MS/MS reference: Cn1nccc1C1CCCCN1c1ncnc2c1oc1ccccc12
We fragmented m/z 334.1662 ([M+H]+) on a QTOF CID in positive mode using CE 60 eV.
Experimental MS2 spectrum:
- abundant (above 30% of base peak): 95.061, 103.042, 132.045, 133.077, 158.048, 169.040, 170.048, 185.059, 186.066
- less abundant (5-30%): 94.065, 198.067, 238.099
